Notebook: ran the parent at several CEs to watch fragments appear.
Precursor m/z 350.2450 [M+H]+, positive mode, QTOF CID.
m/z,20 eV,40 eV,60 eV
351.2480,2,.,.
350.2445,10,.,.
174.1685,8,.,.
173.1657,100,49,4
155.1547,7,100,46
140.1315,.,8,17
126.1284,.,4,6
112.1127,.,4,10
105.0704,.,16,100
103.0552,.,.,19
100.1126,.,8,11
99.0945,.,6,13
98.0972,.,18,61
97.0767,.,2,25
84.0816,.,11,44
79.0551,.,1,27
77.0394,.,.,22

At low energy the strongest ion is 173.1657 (C9H21N2O+), but at high energy 105.0704 (C8H9+) outgrows it.
- Note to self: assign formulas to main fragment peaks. 173.1657 C9H21N2O+; 155.1547 C9H19N2+; 140.1315 C8H16N2+; 112.1127 C7H14N+; 105.0704 C8H9+; 103.0552 C8H7+; 100.1126 C6H14N+; 98.0972 C6H12N+
- Deduce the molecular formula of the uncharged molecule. C19H31N3O3
- Structure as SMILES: COCc1cccc(CNC(=O)N2CCN(CC(C)(C)O)C(C)C2)c1
